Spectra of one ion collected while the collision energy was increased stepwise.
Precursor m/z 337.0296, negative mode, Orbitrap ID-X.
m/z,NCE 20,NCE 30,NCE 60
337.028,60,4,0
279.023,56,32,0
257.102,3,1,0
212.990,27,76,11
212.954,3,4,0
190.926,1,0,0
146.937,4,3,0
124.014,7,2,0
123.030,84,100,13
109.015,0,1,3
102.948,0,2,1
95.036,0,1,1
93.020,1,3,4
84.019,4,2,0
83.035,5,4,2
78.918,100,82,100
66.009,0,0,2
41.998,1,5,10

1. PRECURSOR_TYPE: [M-H]-
2. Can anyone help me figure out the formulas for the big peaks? 279.023 C11H12BrN4-; 123.030 C4H3N4O-; 78.918 Br-; 41.998 CNO-
3. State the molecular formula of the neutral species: C13H15BrN4O2
4. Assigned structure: CC(C)c1ccc(OCC(=O)Nc2ncn[nH]2)c(Br)c1
